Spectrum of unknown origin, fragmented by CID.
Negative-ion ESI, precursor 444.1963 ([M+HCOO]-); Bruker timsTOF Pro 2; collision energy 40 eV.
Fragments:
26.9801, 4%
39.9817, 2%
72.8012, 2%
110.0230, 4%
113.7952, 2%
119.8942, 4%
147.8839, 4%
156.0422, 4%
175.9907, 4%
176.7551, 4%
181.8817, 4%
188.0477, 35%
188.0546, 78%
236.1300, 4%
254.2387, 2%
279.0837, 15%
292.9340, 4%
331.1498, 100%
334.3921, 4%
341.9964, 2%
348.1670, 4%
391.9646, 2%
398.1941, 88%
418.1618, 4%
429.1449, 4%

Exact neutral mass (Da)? 399.1980. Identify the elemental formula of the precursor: C23H30N3O4S-. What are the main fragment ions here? 398.1941 C22H28N3O2S-; 331.1498 C18H23N2O2S-; 188.0546 C11H10NS-. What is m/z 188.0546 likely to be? C11H10NS-. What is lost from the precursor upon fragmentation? CH2O2 (formic acid from the adduct) to 398.1941. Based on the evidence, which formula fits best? C22H29N3O2S. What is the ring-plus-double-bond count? 10. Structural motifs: amide, piperidine, thiophene. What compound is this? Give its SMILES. CC(C)C(=O)NCC1CCCN(C(=O)c2c(-n3cccc3)sc3c2CCC3)C1.
